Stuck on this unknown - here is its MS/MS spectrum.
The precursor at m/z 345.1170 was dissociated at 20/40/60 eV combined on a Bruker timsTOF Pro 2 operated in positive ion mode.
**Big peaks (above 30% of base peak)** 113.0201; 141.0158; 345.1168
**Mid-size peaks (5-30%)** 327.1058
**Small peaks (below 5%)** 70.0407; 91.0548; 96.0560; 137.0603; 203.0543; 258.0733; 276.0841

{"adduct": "[M+H]+", "formula": "C17H14F2N4O2", "smiles": "O=C(Nc1cccc(OCCn2cncn2)c1)c1cc(F)cc(F)c1"}
